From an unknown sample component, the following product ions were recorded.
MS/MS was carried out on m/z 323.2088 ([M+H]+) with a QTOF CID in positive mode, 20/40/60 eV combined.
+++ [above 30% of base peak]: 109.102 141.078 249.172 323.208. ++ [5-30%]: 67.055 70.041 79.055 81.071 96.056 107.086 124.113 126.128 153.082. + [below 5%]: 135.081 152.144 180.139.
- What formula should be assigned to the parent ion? C16H27N4O3+
- Major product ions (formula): 249.172 C13H21N4O+, 141.078 C5H9N4O+, 126.128 C8H16N+, 124.113 C8H14N+, 109.102 C8H13+, 81.071 C6H9+, 70.041 C2H4N3+, 67.055 C5H7+
- What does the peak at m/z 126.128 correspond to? C8H16N+
- Mass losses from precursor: C3H6O2 (C3H6O2 (methyl acetate or propionic acid)) to 249.172
- Predicted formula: C16H26N4O3
- Report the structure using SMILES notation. C(NC(=O)C(C)n1cncn1)(C(=O)OCC)C1CCCCCC1
- What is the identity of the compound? ethyl 2-cycloheptyl-2-[2-(1H-1,2,4-triazol-1-yl)propanamido]acetate
